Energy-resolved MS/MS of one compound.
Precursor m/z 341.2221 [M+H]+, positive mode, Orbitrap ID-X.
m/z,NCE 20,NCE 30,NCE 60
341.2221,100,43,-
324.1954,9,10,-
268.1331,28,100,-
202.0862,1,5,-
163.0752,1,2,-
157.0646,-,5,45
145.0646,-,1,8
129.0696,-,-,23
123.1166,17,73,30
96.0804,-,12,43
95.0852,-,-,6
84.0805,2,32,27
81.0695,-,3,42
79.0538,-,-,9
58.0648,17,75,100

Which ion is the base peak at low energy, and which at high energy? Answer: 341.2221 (C21H29N2O2+) and 58.0648 (C3H8N+), respectively.
formula	C21H28N2O2
smiles	CC1(C)CC(NC(=O)COc2ccc3ccccc3c2)CC(C)(C)N1
